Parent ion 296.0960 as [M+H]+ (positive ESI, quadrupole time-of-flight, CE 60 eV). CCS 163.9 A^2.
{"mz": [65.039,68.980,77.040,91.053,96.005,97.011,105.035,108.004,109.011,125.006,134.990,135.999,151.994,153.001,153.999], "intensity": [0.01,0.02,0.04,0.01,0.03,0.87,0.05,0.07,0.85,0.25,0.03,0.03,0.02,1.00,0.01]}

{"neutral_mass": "295.0878", "formula": "C14H17NO4S", "rdbe": "7", "groups": "carboxylic acid; amide; benzene ring", "smiles": "CCS(=O)c1ccccc1C(=O)NC1CC(C(=O)O)C1", "name": "(1s,3s)-3-[2-(ethanesulfinyl)benzamido]cyclobutane-1-carboxylic acid"}
